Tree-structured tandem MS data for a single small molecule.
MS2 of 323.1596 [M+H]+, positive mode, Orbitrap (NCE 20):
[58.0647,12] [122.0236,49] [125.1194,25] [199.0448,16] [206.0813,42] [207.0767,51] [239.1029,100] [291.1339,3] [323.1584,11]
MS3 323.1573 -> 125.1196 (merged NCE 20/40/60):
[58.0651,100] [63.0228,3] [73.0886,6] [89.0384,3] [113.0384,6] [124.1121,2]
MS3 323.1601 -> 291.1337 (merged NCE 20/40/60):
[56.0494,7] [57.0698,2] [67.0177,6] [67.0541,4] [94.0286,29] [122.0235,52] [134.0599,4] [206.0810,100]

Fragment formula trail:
C16H23N2O5+ -(CH4O)-> C15H19N2O4+
1. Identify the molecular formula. C16H22N2O5
2. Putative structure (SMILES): COC(=O)CCCNC(=O)c1ccnc(OC2CCOCC2)c1
